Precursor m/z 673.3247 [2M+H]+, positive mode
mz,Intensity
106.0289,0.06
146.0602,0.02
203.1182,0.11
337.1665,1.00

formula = C19H20N4O2
precursor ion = C38H41N8O4+
rdbe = 12
smiles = O=C(NCC1CC(=O)N(C2CC2)C1c1cccnc1)c1cccnc1
name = N-{[(2R,3S)-1-cyclopropyl-5-oxo-2-(pyridin-3-yl)pyrrolidin-3-yl]methyl}pyridine-3-carboxamide
instrument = Bruker timsTOF Pro 2
collision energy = 40 eV
ccs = 254.7
